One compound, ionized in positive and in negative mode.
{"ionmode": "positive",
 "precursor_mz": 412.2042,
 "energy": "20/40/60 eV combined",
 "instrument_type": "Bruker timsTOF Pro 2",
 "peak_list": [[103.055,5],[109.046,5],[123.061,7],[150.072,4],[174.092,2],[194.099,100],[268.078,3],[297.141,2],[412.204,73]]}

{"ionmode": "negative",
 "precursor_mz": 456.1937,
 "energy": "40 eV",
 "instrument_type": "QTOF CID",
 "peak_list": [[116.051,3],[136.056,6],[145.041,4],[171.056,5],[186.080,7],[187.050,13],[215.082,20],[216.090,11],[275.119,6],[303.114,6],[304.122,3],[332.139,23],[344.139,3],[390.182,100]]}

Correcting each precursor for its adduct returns 411.1969 from 412.2042 as [M+H]+; 411.1955 from 456.1937 as [M+HCOO]-.
Formula: C23H26FN3O3
Give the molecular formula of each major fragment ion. from the [M+H]+ precursor, 268.078 C16H11FNO2+; 194.099 C11H13FNO+; 150.072 C9H9FN+; 109.046 C7H6F+; 103.055 C8H7+
Assigned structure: C1CC1NC(=O)c1cccc(CNC(=O)C(c2ccccc2F)N2CCOCC2)c1
